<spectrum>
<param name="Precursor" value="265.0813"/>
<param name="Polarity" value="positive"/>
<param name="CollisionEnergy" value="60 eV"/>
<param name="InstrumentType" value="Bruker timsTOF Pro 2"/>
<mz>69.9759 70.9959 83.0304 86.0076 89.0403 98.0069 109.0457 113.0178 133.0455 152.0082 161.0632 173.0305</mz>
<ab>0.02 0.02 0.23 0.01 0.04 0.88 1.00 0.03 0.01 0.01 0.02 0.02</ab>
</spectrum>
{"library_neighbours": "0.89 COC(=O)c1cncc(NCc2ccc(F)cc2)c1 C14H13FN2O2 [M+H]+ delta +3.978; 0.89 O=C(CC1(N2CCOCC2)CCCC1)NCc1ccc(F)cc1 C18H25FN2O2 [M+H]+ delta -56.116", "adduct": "[M+H]+", "neutral_mass": "264.0733", "candidate_formulas": "C13H13FN2OS (+2.9 ppm), C13H8N6O (-7.3 ppm), C7H16Cl2F2N4 (+7.6 ppm); 33 CHNOPSFCl formulas within 10 ppm", "formula": "C13H13FN2OS", "diagnostic_ions": "109.0457 = fluorobenzyl", "groups": "amide; benzene ring; thiazole; aryl fluoride", "smiles": "CCNC(=O)c1cnc(Cc2ccc(F)cc2)s1"}
